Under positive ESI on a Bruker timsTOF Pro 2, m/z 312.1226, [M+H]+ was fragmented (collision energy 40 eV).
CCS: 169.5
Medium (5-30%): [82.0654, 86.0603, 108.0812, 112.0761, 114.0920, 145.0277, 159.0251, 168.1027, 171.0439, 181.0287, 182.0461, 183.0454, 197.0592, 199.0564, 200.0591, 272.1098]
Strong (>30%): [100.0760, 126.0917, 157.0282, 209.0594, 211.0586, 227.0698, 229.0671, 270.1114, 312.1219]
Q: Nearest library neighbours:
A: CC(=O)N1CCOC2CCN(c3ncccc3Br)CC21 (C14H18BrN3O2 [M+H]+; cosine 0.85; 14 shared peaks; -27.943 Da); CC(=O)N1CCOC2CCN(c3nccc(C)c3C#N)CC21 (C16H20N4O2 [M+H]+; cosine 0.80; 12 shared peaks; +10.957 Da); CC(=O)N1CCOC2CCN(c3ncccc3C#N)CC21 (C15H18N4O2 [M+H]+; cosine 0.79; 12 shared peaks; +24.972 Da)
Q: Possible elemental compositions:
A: C13H18ClN5O2 (+1.4 ppm), C9H16F3N7S (+4.3 ppm), C12H22ClNO6 (+5.7 ppm), C14H21N3OS2 (+8.7 ppm); 41 CHNOPSFCl formulas within 10 ppm
Q: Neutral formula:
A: C13H18ClN5O2
Q: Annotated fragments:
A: 270.1114 C11H17ClN5O+, 227.0698 C9H12ClN4O+, 209.0594 C9H10ClN4+, 197.0592 C8H10ClN4+, 126.0917 C7H12NO+, 112.0761 C6H10NO+, 100.0760 C5H10NO+, 86.0603 C4H8NO+
Q: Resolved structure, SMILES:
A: CC(=O)N1CCOC2CCN(c3ncnc(N)c3Cl)CC21
